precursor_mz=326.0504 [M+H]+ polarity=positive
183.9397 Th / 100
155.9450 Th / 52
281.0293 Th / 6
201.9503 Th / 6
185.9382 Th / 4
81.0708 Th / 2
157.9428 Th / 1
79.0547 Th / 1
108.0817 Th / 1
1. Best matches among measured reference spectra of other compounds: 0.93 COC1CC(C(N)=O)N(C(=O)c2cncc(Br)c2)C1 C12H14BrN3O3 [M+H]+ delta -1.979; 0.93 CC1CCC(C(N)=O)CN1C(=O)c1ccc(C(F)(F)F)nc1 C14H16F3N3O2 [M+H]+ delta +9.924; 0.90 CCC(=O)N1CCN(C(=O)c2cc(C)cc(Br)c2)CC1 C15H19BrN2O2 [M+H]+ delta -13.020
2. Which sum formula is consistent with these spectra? C13H16BrN3O2
3. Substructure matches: amide; pyridine; piperidine; aryl bromide
4. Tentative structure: n1cc(Br)cc(C(=O)N2CC(C(N)=O)CCC2C)c1
5. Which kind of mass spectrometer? Bruker timsTOF Pro 2
6. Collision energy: 40 eV
7. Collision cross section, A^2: 166.8
